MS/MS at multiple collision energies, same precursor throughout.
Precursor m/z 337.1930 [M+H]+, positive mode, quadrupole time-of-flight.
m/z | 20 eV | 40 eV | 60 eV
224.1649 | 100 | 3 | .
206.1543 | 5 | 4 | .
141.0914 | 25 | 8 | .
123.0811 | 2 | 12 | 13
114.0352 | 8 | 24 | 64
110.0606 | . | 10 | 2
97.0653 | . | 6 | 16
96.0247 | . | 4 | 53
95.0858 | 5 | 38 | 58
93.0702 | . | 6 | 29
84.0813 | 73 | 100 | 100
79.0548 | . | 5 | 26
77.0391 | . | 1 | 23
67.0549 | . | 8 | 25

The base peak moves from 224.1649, C13H22NO2+, at the lowest energy to 84.0813, C5H10N+, at the highest.
fragments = 224.1649 C13H22NO2+, 141.0914 C8H13O2+, 114.0352 C5H5FNO+, 97.0653 C6H9O+, 96.0247 C5H3FN+, 95.0858 C7H11+, 93.0702 C7H9+, 84.0813 C5H10N+
formula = C18H25FN2O3
smiles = O=C(CCC1CCOCC1)N1CCC(Oc2ncccc2F)CC1
